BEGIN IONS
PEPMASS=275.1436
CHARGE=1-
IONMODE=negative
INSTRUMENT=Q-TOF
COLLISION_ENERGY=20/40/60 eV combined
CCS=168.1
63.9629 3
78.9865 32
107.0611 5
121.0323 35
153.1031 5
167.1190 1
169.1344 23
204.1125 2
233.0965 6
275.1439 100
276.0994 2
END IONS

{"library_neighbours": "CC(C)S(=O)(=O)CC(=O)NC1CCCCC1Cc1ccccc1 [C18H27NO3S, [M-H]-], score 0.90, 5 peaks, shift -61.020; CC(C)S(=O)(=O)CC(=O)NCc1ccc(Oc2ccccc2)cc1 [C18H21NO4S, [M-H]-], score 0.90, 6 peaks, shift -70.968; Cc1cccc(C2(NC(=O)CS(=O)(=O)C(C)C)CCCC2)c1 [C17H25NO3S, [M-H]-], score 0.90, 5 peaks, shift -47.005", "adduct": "[M-H]-", "formula": "C12H24N2O3S", "fragments": "233.0965 C9H17N2O3S-; 169.1344 C9H17N2O-; 153.1031 C8H13N2O-; 121.0323 C4H9O2S-; 107.0611 C6H7N2-; 78.9865 CH3O2S-; 63.9629 O2S-", "rdbe": "2", "smiles": "N1CCCC(C)C1CNC(=O)CS(=O)(=O)C(C)C", "name": "N-[(3-methylpiperidin-2-yl)methyl]-2-(propane-2-sulfonyl)acetamide"}
